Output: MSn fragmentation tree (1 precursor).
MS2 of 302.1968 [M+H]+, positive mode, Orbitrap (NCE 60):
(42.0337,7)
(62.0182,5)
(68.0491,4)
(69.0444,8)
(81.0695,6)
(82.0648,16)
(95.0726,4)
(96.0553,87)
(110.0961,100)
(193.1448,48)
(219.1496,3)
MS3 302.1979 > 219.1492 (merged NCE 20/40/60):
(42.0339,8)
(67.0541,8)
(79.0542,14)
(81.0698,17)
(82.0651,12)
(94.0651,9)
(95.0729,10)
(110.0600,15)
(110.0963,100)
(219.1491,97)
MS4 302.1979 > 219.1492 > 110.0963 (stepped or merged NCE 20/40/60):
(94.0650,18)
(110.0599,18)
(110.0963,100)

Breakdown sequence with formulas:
C16H24N5O+ -(C3H5N3)-> C13H19N2O+ -(C6H7NO)-> C7H12N+
Question: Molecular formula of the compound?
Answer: C16H23N5O
Question: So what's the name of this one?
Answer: 3-methyl-2-({1-[(4-methyl-4H-1,2,4-triazol-3-yl)methyl]piperidin-4-yl}methoxy)pyridine
Question: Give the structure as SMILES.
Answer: Cc1cccnc1OCC1CCN(Cc2nncn2C)CC1
